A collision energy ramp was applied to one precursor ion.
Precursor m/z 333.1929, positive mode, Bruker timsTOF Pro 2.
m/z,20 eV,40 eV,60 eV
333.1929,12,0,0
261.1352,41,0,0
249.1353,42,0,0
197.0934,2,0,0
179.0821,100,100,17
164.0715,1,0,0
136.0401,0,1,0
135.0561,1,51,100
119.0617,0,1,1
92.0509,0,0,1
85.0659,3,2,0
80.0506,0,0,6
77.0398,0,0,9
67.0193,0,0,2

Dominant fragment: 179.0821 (C9H11N2O2+) at low energy, 135.0561 (C7H7N2O+) at high energy.
{"adduct": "[M+H]+", "fragments": "261.1352 C13H17N4O2+, 249.1353 C12H17N4O2+, 179.0821 C9H11N2O2+, 135.0561 C7H7N2O+", "formula": "C17H24N4O3", "smiles": "CC1Cc2c(C(=O)N(CCC#N)C3CCOCC3)n[nH]c2C(C)O1"}
